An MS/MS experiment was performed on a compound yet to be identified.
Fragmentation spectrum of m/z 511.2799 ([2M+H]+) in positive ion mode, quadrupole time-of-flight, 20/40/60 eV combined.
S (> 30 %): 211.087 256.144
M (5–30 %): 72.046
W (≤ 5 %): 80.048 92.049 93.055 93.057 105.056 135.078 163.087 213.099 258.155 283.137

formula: C15H17N3O
smiles: CN(C)C(=O)c1ccc(NCc2ccncc2)cc1
